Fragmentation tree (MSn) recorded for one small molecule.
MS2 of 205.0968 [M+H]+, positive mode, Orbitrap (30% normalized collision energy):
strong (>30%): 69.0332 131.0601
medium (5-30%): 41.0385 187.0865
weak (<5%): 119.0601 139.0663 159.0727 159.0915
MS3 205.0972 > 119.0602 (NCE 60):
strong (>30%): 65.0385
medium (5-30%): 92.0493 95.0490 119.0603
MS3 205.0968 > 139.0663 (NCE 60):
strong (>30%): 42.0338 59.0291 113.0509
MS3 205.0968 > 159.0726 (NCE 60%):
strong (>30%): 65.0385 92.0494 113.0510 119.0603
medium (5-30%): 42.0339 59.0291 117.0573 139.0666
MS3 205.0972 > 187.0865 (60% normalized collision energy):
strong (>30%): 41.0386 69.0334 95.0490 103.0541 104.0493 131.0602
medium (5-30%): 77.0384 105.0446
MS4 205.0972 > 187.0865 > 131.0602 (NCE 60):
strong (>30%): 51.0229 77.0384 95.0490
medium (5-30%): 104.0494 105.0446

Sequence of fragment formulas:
C11H13N2O2+ -(C4H6O2)-> C7H7N2+
C11H13N2O2+ -(H2O)-> C11H11N2O+ -(C3H4O)-> C8H7N2+
formula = C11H12N2O2
smiles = CC(Cn1ncc2ccccc21)C(=O)O
name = 3-(1H-indazol-1-yl)-2-methylpropanoic acid
